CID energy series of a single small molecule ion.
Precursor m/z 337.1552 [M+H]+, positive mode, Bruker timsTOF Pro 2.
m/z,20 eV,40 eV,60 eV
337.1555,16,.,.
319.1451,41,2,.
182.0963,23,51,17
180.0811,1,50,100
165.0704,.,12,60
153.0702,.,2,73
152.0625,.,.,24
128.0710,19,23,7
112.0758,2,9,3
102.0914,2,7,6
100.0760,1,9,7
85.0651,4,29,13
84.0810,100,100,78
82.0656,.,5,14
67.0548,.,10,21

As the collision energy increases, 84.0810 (C5H10N+) gives way to 180.0811 (C13H10N+) as the dominant ion.
{"formula": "C20H20N2O3", "name": "N-(9H-fluoren-2-yl)-2-[2-(hydroxymethyl)pyrrolidin-1-yl]-2-oxoacetamide", "smiles": "O=C(Nc1ccc2c(c1)Cc1ccccc1-2)C(=O)N1CCCC1CO"}
